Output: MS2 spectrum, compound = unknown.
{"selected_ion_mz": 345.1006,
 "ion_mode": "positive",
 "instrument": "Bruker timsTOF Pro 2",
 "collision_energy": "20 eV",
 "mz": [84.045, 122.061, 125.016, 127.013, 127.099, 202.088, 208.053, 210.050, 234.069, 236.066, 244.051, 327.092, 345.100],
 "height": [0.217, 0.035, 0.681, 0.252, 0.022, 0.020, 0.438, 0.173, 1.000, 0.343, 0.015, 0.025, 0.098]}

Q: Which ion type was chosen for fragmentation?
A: [M+H]+
Q: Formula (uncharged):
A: C18H17ClN2O3
Q: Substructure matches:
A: amide, lactam, benzene ring, aryl chloride
Q: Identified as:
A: N-{2-[(3-chlorophenyl)methoxy]phenyl}-5-oxopyrrolidine-2-carboxamide
Q: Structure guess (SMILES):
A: O=C1CCC(C(=O)Nc2ccccc2OCc2cccc(Cl)c2)N1
